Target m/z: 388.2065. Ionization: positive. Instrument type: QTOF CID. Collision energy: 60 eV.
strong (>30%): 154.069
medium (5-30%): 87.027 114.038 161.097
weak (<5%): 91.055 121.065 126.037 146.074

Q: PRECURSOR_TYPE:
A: [M+H]+
Q: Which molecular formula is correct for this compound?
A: C21H29N3O2S
Q: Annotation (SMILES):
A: C1CCC(c2ccc(OC)cc2)N1C(=O)CNC(C)(C)c1nc(C)c(C)s1
